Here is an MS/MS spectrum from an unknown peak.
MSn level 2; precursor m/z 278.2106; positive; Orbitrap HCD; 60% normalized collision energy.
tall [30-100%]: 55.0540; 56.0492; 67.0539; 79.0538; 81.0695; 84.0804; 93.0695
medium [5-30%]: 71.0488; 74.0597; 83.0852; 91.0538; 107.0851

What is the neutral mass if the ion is [M+H-H2O]+? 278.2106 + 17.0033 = 295.2139 Da.
Against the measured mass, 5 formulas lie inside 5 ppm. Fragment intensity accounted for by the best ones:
C11H30N5O2P +0.6 ppm, 69%
C10H26FN7O2 +2.3 ppm, 69%
C17H29NO3 -2.9 ppm, 100%
Preferred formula C17H29NO3 -- -2.9 ppm, RDBE 4, strongest fragment support.
Fragment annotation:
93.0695 C7H9+, loss of C10H19NO2
81.0695 C6H9+, loss of C11H19NO2
79.0538 C6H7+, loss of C11H21NO2
67.0539 C5H7+, loss of C12H21NO2
55.0540 C4H7+, loss of C13H21NO2
Substructure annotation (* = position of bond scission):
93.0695 *CC1(*)CCCCC1
67.0539 *C(*)(C)C1CC1
This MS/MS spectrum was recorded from CC(O)(CC(=O)NC1CCOC2(CCCCC2)C1)C1CC1, which has the formula C17H29NO3.
